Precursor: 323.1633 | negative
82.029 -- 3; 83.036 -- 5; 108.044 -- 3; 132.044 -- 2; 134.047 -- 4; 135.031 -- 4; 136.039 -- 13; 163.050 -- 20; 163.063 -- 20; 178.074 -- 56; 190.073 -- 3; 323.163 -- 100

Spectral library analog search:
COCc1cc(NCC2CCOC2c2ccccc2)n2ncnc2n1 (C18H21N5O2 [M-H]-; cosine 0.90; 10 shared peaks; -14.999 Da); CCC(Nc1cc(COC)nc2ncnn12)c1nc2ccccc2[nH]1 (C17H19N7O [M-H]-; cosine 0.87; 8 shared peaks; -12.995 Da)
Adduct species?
[M-H]-
Possible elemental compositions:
C14H21FN6O2 (-1.3 ppm), C17H20N6O (+2.2 ppm), C13H25FN2O6 (+2.8 ppm), C12H26FN4O3P (-6.4 ppm); 35 CHNOPSFCl formulas within 10 ppm
Elemental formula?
C17H20N6O
Write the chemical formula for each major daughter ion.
178.074 C7H8N5O-, 163.063 C7H7N4O-, 163.050 C6H5N5O-
What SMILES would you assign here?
COCc1cc(NCC2CCc3ccccc3N2)n2ncnc2n1
Instrument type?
Bruker timsTOF Pro 2
Which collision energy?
stepped 20/40/60 eV
Collision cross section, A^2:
185.7
